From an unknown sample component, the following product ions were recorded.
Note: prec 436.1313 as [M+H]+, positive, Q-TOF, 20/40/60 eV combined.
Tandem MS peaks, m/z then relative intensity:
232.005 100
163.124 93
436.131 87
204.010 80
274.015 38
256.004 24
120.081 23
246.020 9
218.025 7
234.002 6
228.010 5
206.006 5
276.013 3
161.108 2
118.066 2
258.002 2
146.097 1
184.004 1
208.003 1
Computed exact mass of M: 435.1228
Write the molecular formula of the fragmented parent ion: C21H21F3N3O2S+
Which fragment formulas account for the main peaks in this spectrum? 274.015 C11H7F3NO2S+; 256.004 C11H5F3NOS+; 232.005 C9H5F3NOS+; 204.010 C8H5F3NS+; 120.081 C8H10N+
The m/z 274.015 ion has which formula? C11H7F3NO2S+
What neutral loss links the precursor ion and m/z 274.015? C10H14N2
So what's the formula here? C21H20F3N3O2S
What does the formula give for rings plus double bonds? 12
Substructures: amide, lactam, aniline nitrogen, thioether, benzene ring, piperazine, trifluoromethyl
SMILES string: O=C1Nc2cc(C(F)(F)F)ccc2SC1CC(=O)N1CCN(c2ccccc2)CC1
